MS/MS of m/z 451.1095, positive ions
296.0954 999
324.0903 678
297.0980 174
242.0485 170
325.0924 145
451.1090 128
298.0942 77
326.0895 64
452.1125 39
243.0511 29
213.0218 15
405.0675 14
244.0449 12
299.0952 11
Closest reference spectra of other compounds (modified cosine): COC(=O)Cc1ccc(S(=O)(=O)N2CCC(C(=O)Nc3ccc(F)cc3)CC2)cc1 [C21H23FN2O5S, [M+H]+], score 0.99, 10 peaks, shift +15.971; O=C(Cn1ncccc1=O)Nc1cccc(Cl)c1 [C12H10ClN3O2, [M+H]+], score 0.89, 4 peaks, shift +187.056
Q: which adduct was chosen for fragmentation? [M+H]+
What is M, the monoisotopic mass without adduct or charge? 450.1016
Molecular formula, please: C21H23ClN2O5S
Ring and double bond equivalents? 11
Functional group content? ester, amide, sulfonamide, benzene ring, piperidine, aryl chloride
Predicted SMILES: C(=O)(Nc1ccc(Cl)cc1)C1CCN(S(=O)(=O)c2ccc(C(=O)OCC)cc2)CC1
MS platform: Bruker timsTOF Pro 2
Collision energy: 20 eV
CCS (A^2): 208.6
